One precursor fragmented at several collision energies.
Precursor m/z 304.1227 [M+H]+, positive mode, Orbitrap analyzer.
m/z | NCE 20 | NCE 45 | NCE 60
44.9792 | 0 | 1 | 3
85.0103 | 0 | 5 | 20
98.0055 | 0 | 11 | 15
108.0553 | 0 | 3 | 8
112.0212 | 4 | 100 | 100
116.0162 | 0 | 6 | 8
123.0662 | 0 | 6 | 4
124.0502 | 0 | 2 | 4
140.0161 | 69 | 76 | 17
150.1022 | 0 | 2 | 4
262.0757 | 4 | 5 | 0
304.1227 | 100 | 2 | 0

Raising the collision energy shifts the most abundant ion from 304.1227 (C14H18N5OS+) to 112.0212 (C5H6NS+).
What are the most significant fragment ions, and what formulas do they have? 112.0212 C5H6NS+; 98.0055 C4H4NS+. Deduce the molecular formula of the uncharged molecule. C14H17N5OS. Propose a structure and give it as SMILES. CC(C)c1nn(C)cc1-c1noc(CCc2cscn2)n1.
